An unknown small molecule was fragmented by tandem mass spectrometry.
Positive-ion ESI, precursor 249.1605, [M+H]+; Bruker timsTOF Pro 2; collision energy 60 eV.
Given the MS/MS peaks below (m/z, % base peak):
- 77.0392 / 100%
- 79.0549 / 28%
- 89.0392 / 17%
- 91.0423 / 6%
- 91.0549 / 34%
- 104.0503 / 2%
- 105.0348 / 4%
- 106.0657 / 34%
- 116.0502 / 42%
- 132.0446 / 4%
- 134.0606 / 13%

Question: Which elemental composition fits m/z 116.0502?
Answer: C8H6N+
Question: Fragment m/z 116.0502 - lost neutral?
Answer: C6H15NO2
Question: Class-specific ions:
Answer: 105.0348 = benzoyl; 77.0392 = phenyl
Question: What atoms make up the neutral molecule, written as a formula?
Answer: C14H20N2O2
Question: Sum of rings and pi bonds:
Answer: 6
Question: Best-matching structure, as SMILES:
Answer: CNc1ccccc1C(=O)NCC1CCCOC1
